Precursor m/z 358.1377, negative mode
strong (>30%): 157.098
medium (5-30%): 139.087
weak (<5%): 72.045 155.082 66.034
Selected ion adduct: [M-H]-. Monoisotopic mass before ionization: 359.1457. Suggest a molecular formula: C16H20F3N3O3. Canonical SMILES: CNC(=O)CC1CN(C(=O)NCc2cccc(C(F)(F)F)c2)CC1O. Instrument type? Orbitrap ID-X. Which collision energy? NCE 30%.
